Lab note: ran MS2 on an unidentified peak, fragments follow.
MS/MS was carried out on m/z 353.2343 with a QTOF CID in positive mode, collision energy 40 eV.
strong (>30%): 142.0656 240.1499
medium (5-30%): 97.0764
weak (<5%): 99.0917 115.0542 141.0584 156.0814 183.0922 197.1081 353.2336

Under [M+H]+, neutral M equals 353.2343 - 1.0073 = 352.2270 Da.
Mass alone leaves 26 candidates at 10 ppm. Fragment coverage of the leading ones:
C21H28N4O +2.0 ppm, 100%
C19H33N2O2P -2.7 ppm, 40%
C11H26F2N10O +3.2 ppm, 41%
C14H25FN10 +6.4 ppm, 98%
Of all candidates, C21H28N4O explains the product ions best (+2.0 ppm, RDBE 10).
Explaining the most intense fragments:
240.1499 C15H18N3+, loss of C6H11NO
142.0656 C10H8N+, loss of C11H21N3O
97.0764 C5H9N2+, loss of C16H20N2O
Proposed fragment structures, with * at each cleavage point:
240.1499 *CN1CCN(Cc2ccc3ncccc3c2)CC1
142.0656 *Cc1ccc2ncccc2c1
Compound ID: 1-(piperidin-1-yl)-2-{4-[(quinolin-6-yl)methyl]piperazin-1-yl}ethan-1-one; molecular formula C21H28N4O; SMILES O=C(CN1CCN(Cc2ccc3ncccc3c2)CC1)N1CCCCC1
